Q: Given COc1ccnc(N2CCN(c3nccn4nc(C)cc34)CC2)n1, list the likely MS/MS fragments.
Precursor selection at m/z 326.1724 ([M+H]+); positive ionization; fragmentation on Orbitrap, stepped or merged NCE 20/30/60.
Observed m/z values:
83.0601 37 C4H7N2+
95.0601 85
107.0600 32
109.0393 59 C5H5N2O+
120.0552 33 C6H6N3+
134.0710 59 C7H8N3+
147.0663 40 C7H7N4+
152.0816 446 C7H10N3O+
175.0978 818 C9H11N4+
178.0975 81 C9H12N3O+
201.1134 100 C11H13N4+
326.1720 999 C16H20N7O+
